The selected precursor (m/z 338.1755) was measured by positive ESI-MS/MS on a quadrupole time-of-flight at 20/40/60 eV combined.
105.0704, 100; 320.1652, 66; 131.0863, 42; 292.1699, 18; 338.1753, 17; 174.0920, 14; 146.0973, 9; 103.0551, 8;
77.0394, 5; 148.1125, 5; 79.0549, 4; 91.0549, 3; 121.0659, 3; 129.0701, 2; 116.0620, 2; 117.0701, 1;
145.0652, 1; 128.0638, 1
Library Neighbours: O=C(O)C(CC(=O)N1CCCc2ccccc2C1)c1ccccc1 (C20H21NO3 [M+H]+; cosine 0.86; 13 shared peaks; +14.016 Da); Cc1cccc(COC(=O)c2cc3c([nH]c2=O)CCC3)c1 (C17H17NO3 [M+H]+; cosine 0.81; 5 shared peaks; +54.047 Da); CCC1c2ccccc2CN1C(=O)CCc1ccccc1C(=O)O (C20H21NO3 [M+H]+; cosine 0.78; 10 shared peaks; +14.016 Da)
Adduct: [M+H]+
Neutral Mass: 337.1678
Formula: C21H23NO3
Smiles: CC(CC(=O)N1CCCc2ccccc2C1)(C(=O)O)c1ccccc1
